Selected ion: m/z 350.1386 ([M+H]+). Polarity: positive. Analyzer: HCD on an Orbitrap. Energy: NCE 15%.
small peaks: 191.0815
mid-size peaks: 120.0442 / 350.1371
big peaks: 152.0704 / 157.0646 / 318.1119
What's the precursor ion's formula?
C21H20NO4+
Mass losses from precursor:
CH4O (methanol) to 318.1119
What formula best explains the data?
C21H19NO4
rdbe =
13
Which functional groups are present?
ester, amide, methoxy, benzene ring, furan
Enter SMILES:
COC(=O)c1ccccc1NC(=O)CCc1ccc(-c2ccccc2)o1
